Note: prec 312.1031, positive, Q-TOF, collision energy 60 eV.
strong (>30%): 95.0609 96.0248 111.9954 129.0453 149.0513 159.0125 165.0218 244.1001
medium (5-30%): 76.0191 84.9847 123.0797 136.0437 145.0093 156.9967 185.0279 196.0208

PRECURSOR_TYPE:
[M+H]+
Neutral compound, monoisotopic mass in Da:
311.0949
Identify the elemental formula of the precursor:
C13H16ClFN5O+
Exercise: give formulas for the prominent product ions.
159.0125 C6H5ClFN2+, 149.0513 C8H6FN2+, 96.0248 C5H3FN+
Which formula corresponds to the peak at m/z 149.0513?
C8H6FN2+
Name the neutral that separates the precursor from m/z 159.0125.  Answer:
C7H11N3O
Q: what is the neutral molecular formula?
C13H15ClFN5O
RDBE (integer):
8
Detected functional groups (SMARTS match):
methoxy, aniline nitrogen, pyridine, aryl fluoride, aryl chloride
Best-matching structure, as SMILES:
c1ncc(F)c(NC2CCc3nc(COC)nn3C2)c1Cl
